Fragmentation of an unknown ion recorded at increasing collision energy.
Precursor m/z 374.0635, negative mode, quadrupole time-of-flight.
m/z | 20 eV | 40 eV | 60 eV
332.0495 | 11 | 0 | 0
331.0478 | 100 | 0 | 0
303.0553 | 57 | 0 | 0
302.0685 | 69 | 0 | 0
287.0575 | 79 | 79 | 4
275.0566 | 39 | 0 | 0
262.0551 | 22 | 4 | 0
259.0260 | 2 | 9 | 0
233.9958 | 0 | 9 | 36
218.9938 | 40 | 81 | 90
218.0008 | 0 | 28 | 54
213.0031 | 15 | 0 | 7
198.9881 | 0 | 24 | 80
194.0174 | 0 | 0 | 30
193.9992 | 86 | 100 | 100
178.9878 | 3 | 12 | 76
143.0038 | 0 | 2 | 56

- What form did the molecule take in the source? [M-H]-
- For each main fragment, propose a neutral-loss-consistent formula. 178.9878 C7H3ClF3-
- Neutral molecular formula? C14H13ClF3N5O2
- Can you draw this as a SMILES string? O=C(O)C1CCCN1Cc1nnnn1-c1ccc(Cl)cc1C(F)(F)F
